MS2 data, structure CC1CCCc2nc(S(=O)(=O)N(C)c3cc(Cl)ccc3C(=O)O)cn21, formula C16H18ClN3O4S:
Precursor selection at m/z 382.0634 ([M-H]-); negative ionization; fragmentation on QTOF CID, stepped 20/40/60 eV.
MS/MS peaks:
#Ion m/z | norm. int.
80.0374 | 2
134.0842 | 5
135.0926 | 18
150.0800 | 2
179.0367 | 3
199.0548 | 23
274.1114 | 73
338.0733 | 68
382.0629 | 100
Collision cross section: 192.9
